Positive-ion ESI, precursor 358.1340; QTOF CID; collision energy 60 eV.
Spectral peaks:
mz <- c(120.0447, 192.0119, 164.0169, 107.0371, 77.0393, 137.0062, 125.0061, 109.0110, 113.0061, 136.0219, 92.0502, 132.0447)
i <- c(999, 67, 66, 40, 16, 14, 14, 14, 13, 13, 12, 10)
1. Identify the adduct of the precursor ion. [M+H]+
2. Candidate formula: C17H19N5O2S
3. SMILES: Cc1ccc(-c2nc(C(=O)N3CCCC(Cn4ccnn4)C3)cs2)o1
